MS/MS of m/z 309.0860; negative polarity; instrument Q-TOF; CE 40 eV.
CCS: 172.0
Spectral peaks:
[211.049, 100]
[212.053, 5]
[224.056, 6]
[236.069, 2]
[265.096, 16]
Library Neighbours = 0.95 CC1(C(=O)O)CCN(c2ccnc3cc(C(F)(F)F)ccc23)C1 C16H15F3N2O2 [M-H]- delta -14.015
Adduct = [M-H]-
Formula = C15H13F3N2O2
Fragments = 265.096 C14H12F3N2-, 224.056 C11H7F3N2-, 211.049 C10H6F3N2-
Groups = carboxylic acid, benzene ring, pyridine, pyrrolidine, trifluoromethyl
Name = 1-[7-(trifluoromethyl)quinolin-4-yl]pyrrolidine-3-carboxylic acid
Smiles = O=C(O)C1CCN(c2ccnc3cc(C(F)(F)F)ccc23)C1
